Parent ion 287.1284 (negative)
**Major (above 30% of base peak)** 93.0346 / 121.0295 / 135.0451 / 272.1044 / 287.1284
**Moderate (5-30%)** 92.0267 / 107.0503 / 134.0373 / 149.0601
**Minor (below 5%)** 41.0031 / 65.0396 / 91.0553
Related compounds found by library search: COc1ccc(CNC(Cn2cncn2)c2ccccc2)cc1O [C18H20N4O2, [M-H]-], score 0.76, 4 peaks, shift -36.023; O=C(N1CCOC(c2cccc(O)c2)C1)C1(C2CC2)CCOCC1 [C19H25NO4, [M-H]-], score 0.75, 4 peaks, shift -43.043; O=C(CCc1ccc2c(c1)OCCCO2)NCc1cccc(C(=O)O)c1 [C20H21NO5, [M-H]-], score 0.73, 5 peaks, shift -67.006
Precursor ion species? [M-H]-
Give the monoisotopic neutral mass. 288.1362
Possible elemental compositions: C15H22F2OS (-0.9 ppm), C17H20O4 (-1.7 ppm), C8H22FN4O4P (-2.1 ppm), C10H17FN6O3 (+3.7 ppm), C8H14F2N10 (-4.9 ppm); 15 CHNOPSFCl formulas within 5 ppm
Formula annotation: C17H20O4
Identify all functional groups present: phenol, alcohol, methoxy, benzene ring
Connectivity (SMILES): COc1ccc(CCC(O)c2cccc(O)c2)cc1OC
Name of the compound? (R)-3-(3-(3,4-DIMETHOXYPHENYL)-1-HYDROXYPROPYL)PHENOL
Instrument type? Orbitrap ID-X, MSn scans merged into one pseudo-MS2
Which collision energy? merged NCE 20/30/40/45/60
